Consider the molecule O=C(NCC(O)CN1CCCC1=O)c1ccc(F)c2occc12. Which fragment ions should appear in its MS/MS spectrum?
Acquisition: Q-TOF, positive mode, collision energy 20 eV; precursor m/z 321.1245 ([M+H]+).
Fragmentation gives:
86.0606 28 C4H8NO+
98.0603 131 C5H8NO+
112.0761 26 C6H10NO+
123.0920 43 C7H11N2+
124.0764 361
141.1031 139 C7H13N2O+
142.0869 82 C7H12NO2+
163.0198 680 C9H4FO2+
218.0619 138 C12H9FNO2+
303.1149 999 C16H16FN2O3+
321.1253 59 C16H18FN2O4+
